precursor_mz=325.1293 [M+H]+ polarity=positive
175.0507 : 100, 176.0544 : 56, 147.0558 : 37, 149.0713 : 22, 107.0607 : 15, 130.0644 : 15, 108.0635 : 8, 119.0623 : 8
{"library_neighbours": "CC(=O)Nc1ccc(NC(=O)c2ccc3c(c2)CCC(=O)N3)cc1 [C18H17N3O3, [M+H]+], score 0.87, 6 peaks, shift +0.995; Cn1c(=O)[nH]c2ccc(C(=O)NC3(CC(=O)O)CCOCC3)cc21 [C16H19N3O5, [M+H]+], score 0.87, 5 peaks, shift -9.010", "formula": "C17H16N4O3", "fragments": "175.0507 C9H7N2O2+, 149.0713 C8H9N2O+, 147.0558 C8H7N2O+, 119.0623 C7H7N2+, 107.0607 C6H7N2+", "groups": "amide; benzene ring; imidazole", "smiles": "CC(=O)Nc1ccc(NC(=O)c2ccc3c(c2)[nH]c(=O)n3C)cc1", "name": "N-(4-acetamidophenyl)-1-methyl-2-oxo-2,3-dihydro-1H-1,3-benzodiazole-5-carboxamide", "instrument": "Bruker timsTOF Pro 2", "collision_energy": "40 eV", "ccs": "143.7"}
